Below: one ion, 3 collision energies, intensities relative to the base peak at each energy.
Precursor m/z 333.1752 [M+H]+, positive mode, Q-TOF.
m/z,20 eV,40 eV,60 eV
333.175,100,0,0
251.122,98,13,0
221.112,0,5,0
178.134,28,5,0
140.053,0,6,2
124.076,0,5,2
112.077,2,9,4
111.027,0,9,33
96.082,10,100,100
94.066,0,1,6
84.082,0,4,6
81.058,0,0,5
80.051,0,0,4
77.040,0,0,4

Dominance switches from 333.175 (C17H25N4OS+) to 96.082 (C6H10N+) across the collision energy range.
1. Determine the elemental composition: C17H24N4OS
2. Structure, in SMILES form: Cc1cnn(CC2CCCN2CC(=O)NCCc2ccsc2)c1
